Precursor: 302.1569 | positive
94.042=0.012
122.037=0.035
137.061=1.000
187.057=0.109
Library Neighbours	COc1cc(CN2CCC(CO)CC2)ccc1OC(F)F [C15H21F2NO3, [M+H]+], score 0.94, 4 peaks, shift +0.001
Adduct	[M+H]+
Neutral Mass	301.1489
Formula	C15H21F2NO3
Fragments	187.057 C9H9F2O2+
Smiles	CC1CN(Cc2ccc(OC(F)F)c(OC)c2)CC(C)O1
Instrument	Bruker timsTOF Pro 2
Collision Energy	40 eV
Ccs	171.3
